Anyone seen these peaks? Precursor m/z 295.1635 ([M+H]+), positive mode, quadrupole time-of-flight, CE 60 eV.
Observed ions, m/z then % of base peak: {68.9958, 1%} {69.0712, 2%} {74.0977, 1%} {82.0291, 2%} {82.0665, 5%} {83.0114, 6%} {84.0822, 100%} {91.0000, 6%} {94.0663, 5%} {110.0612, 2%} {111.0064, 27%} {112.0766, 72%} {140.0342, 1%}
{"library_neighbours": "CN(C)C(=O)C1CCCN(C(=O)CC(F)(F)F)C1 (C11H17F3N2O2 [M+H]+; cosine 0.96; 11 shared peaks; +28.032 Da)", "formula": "C13H21F3N2O2", "precursor_ion": "C13H22F3N2O2+", "smiles": "C1CC(C(=O)N(C)C(C)C)CN(C(=O)CC(F)(F)F)C1"}
